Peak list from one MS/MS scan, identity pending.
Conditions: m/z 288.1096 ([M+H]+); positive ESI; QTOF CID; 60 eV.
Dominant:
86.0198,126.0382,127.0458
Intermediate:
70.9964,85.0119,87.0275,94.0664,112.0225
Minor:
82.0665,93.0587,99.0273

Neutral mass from [M+H]+: 288.1096 - 1.0073 = 287.1023 Da.
formula_candidates=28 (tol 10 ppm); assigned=C13H21NO2S2; error=+3.3 ppm; rdbe=4
Reading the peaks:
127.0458 C6H9NS+, loss of C7H13O2S
126.0382 C6H8NS+, loss of C7H14O2S
112.0225 C5H6NS+, loss of C8H16O2S
87.0275 C4H7S+, loss of C9H15NO2S
86.0198 C4H6S+, loss of C9H16NO2S
85.0119 C4H5S+, loss of C9H17NO2S
70.9964 C3H3S+, loss of C10H19NO2S
Structural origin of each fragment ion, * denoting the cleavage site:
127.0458 *Cc1nc(C)c(C)s1
126.0382 *Cc1nc(C)c(C)s1
112.0225 *c1nc(C)c(C)s1
Result: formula C13H21NO2S2, SMILES Cc1nc(CS(=O)(=O)CC2CCCCC2)sc1C
Caveat: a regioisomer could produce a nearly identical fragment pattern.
